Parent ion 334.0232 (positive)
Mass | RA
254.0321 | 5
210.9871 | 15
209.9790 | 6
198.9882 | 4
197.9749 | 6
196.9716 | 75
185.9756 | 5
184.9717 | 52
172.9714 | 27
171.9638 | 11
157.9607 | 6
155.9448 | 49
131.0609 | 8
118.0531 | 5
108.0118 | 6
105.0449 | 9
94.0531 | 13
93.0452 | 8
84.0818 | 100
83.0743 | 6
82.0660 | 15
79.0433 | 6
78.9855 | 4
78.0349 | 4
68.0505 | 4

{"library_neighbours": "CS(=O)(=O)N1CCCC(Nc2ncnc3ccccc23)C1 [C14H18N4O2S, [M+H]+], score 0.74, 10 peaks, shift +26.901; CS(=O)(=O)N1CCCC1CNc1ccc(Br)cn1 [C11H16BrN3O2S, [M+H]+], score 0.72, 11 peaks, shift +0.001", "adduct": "[M+H]+", "neutral_mass": "333.0147", "formula": "C11H16BrN3O2S", "fragments": "196.9716 C7H6BrN2+, 184.9717 C6H6BrN2+, 172.9714 C5H6BrN2+, 155.9448 C5H3BrN+, 84.0818 C5H10N+", "rdbe": "5", "smiles": "CS(=O)(=O)N1CCCC1CNc1ncccc1Br", "instrument": "Bruker timsTOF Pro 2", "collision_energy": "60 eV"}
